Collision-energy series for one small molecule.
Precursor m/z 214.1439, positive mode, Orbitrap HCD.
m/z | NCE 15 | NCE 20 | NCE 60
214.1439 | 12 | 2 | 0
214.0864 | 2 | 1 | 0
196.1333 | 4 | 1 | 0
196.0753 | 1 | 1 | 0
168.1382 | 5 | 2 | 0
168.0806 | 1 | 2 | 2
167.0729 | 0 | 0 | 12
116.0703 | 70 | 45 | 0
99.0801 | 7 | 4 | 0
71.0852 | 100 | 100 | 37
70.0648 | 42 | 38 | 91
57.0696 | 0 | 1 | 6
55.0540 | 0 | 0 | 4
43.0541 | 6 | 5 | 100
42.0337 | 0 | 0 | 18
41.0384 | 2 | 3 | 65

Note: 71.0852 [C5H11+] is the top peak at low CE, replaced by 43.0541 [C3H7+] once the energy is high.
Ion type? [M+H]+. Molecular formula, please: C11H19NO3. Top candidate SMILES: CC(C)C(C)C(=O)NC1(C(=O)O)CCC1.
